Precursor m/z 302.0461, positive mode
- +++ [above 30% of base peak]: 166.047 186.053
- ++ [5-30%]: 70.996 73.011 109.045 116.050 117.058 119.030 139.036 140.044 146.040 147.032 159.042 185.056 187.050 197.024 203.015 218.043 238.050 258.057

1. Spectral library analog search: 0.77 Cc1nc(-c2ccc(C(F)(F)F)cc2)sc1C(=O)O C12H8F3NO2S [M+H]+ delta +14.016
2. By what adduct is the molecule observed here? [M+H]+
3. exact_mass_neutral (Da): 301.0384
4. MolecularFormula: C13H10F3NO2S
5. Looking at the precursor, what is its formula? C13H11F3NO2S+
6. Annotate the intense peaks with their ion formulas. 258.057 C12H11F3NS+, 238.050 C12H10F2NS+, 218.043 C12H9FNS+, 203.015 C11H7O2S+, 159.042 C8H6F3+, 119.030 C8H4F+
7. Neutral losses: CO2 (carbon dioxide) to 258.057
8. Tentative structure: Cc1ccc(-c2nc(C)c(C(=O)O)s2)cc1C(F)(F)F
9. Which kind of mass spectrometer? Bruker timsTOF Pro 2
10. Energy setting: 60 eV
11. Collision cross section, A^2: 164.4
